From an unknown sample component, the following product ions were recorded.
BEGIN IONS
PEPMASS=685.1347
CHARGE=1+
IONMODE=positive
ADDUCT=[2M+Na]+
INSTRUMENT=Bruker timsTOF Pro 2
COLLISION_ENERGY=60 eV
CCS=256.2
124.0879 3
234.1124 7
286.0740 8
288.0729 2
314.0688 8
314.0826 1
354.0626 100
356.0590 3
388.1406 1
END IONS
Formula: C13H17NO7S
Name: (3R)-1-{[4-(methoxycarbonyl)-5-methylfuran-2-yl]sulfonyl}piperidine-3-carboxylic acid
Smiles: COC(=O)c1cc(S(=O)(=O)N2CCCC(C(=O)O)C2)oc1C
